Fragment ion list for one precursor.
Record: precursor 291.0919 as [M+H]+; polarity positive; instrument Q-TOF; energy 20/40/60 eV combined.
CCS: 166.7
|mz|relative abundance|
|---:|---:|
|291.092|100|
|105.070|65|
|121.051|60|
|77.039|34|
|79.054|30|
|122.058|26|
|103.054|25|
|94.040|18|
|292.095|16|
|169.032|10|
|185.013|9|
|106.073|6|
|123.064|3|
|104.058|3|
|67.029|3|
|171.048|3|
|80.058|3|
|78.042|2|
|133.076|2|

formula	C13H14N4O2S
smiles	CCc1cccc(S(=O)(=O)Nc2c(C#N)cnn2C)c1
